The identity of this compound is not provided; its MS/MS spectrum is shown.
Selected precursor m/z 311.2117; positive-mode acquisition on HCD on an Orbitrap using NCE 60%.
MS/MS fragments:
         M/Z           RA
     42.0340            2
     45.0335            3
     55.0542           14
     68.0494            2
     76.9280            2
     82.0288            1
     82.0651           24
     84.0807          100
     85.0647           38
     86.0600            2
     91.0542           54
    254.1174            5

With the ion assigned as [M+H]+, the free molecule has mass 311.2117 - 1.0073 = 310.2044.
Mass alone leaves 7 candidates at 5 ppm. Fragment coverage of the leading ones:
C20H26N2O -0.3 ppm, 97%
C10H24F2N8O +1.0 ppm, 75%
C12H30N4O3S +1.8 ppm, 64%
C17H27FN2O2 -4.0 ppm, 97%
C13H23FN8 +4.7 ppm, 79%
Tie-break: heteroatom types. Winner C20H26N2O (-0.3 ppm, RDBE 9); runner-up C17H27FN2O2 needs more element kinds.
Working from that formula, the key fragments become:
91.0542 C7H7+, loss of C13H20N2O; benzyl/tropylium
85.0647 C5H9O+, loss of C15H18N2
84.0807 C5H10N+, loss of C15H17NO; tetrahydropyridinium (piperidine type)
82.0651 C5H8N+, loss of C15H19NO
55.0542 C4H7+, loss of C16H20N2O
Here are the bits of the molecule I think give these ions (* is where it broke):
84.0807 *C1CCNCC1*
82.0651 *C1CCNCC1*
So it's COC1CNCCC1N(Cc1ccccc1)Cc1ccccc1, which fits C20H26N2O.
